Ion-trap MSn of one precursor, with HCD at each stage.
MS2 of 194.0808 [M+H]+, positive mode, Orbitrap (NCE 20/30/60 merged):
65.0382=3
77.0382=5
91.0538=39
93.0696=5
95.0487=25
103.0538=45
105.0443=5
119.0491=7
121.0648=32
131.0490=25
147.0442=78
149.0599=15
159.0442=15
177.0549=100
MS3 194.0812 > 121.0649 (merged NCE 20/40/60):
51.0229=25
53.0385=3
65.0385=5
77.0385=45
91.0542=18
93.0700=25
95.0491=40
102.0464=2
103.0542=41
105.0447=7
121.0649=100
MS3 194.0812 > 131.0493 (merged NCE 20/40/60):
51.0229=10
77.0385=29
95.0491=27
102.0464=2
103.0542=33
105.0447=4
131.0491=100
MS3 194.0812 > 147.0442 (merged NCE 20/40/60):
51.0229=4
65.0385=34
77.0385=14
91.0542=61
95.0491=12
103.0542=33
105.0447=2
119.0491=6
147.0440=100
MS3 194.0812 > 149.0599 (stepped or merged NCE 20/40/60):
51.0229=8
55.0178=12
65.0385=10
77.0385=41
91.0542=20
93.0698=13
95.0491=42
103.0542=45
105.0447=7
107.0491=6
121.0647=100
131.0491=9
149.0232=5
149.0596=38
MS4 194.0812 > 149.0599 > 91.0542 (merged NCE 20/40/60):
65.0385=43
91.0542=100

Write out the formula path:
C10H12NO3+ -(C2H3NO2)-> C8H9O+
C10H12NO3+ -(CH5NO2)-> C9H7O+
C10H12NO3+ -(CH5NO)-> C9H7O2+
C10H12NO3+ -(CH3NO)-> C9H9O2+ -(C2H2O2)-> C7H7+
Formula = C10H11NO3
Class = Organic acids and derivatives / Carboxylic acids and derivatives
Smiles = NC1(C(=O)O)CCOc2ccccc21
